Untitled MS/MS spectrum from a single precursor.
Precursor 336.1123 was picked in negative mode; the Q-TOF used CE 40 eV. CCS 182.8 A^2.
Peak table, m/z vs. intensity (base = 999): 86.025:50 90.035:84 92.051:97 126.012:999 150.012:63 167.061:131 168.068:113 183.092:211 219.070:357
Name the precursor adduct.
[M-H]-
Top-ranked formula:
C16H20ClN3O3
Best-matching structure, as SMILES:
CC(C)c1c(C(=O)NC(CO)CO)cnn1-c1ccccc1Cl
